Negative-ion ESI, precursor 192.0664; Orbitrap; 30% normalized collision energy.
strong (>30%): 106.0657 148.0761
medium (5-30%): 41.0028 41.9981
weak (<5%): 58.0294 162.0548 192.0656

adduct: [M-H]-
formula: C10H11NO3
fragments: 148.0761 C9H10NO-; 106.0657 C7H8N-; 41.0028 C2HO-
diagnostic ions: 41.9981 = cyanate
groups: carboxylic acid; amide; benzene ring
smiles: CC(=O)Nc1ccc(C)c(C(=O)O)c1
name: 5-acetamido-2-methylbenzoic acid
